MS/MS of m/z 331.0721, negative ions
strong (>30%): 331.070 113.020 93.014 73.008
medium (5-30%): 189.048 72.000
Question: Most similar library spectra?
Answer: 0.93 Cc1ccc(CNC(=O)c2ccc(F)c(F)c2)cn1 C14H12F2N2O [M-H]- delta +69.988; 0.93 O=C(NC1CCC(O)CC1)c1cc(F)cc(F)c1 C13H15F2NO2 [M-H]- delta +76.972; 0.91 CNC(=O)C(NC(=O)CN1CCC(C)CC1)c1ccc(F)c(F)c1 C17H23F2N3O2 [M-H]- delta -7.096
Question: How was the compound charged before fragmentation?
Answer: [M-H]-
Question: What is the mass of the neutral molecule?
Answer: 332.0795
Question: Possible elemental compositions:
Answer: C17H14F2N2OS (-0.3 ppm), C19H12N2O4 (-1.0 ppm), C14H12F4N2O3 (+2.9 ppm), C12H14F6N2S (+3.6 ppm), C9H21N2O7PS (-4.0 ppm); 47 CHNOPSFCl formulas within 5 ppm
Question: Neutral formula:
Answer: C17H14F2N2OS
Question: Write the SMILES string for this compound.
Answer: CC1CCc2sc(NC(=O)c3c(F)cccc3F)c(C#N)c2C1
Question: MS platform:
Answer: Orbitrap ID-X, MSn scans merged into one pseudo-MS2
Question: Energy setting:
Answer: NCE 20/30/40/60 merged
